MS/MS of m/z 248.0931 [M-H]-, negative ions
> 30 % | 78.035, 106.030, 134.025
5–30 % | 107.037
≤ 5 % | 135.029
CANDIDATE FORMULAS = C13H15NO4 (+1.1 ppm), C14H11N5 (-4.3 ppm), C14H16FNS (+6.5 ppm); 10 CHNOPSFCl formulas within 10 ppm
FORMULA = C13H15NO4
PRECURSOR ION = C13H14NO4-
FRAGMENTS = 134.025 C7H4NO2-, 106.030 C6H4NO-, 78.035 C5H4N-
SMILES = CCOc1ccc(N2CC(C(=O)O)CC2=O)cc1
INSTRUMENT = Bruker timsTOF Pro 2
COLLISION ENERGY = 60 eV
CCS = 166.6
